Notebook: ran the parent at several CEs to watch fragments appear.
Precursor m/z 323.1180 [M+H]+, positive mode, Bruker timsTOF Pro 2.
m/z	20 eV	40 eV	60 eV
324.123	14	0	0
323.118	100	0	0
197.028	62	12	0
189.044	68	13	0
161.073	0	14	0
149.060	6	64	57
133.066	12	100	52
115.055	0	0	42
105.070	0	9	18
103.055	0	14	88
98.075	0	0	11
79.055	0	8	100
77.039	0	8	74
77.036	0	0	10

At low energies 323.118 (C14H19N4O3S+) dominates the spectrum; 79.055 (C6H7+) does so at high energies.
Question: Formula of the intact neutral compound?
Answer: C14H18N4O3S
Question: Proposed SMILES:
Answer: CC1Cc2cc(S(=O)(=O)NCCc3ncnn3C)ccc2O1
